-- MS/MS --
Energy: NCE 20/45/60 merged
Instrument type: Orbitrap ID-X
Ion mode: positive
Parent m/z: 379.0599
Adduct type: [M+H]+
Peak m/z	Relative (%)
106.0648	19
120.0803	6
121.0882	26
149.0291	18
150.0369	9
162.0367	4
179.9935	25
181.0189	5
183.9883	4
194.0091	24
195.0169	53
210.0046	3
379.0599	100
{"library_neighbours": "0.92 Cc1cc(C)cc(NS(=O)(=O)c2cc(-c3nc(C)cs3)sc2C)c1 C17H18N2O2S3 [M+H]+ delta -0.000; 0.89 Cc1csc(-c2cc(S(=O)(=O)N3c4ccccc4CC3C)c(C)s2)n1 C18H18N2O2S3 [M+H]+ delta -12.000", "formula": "C17H18N2O2S3", "fragments": "195.0169 C9H9NS2+, 194.0091 C9H8NS2+, 179.9935 C8H6NS2+, 121.0882 C8H11N+, 106.0648 C7H8N+", "name": "N-(2-ethylphenyl)-2-methyl-5-(4-methyl-1,3-thiazol-2-yl)thiophene-3-sulfonamide", "smiles": "CCc1ccccc1NS(=O)(=O)c1cc(-c2nc(C)cs2)sc1C"}
